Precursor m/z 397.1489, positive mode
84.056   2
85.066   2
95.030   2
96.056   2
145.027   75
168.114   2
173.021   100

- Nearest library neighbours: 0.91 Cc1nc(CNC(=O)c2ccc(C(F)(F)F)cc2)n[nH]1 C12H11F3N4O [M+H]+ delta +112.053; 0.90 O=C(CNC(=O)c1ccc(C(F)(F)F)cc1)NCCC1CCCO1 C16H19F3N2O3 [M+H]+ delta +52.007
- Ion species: [M+H]+
- Monoisotopic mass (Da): 396.1409
- Give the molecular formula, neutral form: C18H19F3N4O3
- Fragment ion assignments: 173.021 C8H4F3O+, 145.027 C7H4F3+
- Propose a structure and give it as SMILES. O=C(CNC(=O)c1ccccc1C(F)(F)F)Nc1cnn(CC2CCCO2)c1
- MS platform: Bruker timsTOF Pro 2
- Energy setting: 60 eV
- CCS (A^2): 191.8
